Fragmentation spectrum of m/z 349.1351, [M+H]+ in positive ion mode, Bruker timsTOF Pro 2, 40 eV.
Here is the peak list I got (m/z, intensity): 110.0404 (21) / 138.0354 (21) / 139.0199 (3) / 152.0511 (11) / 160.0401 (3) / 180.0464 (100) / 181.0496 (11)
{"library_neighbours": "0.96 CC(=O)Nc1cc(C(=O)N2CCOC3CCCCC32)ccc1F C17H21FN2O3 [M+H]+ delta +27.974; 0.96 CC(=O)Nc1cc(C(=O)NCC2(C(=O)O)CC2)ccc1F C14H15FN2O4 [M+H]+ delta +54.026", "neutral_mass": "348.1285", "formula": "C18H18F2N2O3", "smiles": "CC(=O)Nc1cc(C(=O)Nc2cc(F)ccc2OC(C)C)ccc1F"}
